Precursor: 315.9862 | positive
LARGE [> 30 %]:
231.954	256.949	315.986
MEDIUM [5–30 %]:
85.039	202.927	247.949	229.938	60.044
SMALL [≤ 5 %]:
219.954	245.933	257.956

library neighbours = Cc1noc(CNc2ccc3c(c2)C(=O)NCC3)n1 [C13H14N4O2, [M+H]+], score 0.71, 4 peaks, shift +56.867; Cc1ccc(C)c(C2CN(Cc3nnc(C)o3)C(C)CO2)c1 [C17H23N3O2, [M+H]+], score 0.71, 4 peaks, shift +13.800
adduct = [M+H]+
formula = C9H10BrN5OS
fragments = 231.954 C6H7BrN3S+; 229.938 C6H5BrN3S+; 202.927 C5H4BrN2S+; 85.039 C3H5N2O+
smiles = CSc1ncc(Br)c(NCc2nnc(C)o2)n1
instrument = Orbitrap ID-X
collision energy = NCE 30
